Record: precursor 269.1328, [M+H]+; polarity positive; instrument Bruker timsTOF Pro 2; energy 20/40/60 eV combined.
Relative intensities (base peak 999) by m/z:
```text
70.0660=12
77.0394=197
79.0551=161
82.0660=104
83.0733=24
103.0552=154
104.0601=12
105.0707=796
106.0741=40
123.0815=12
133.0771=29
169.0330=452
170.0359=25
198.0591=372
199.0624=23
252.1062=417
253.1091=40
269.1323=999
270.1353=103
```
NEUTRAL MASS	268.1245
PRECURSOR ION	C13H21N2O2S+
FRAGMENTS	252.1062 C13H18NO2S+, 169.0330 C8H9O2S+, 105.0707 C8H9+
NEUTRAL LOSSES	H3N (ammonia) to 252.1062
DIAGNOSTIC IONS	77.0394 = phenyl
FORMULA	C13H20N2O2S
RDBE	5
GROUPS	primary amine, sulfonamide, benzene ring, pyrrolidine
SMILES	Cc1ccc(S(=O)(=O)N2CCC(CN)C2)cc1C
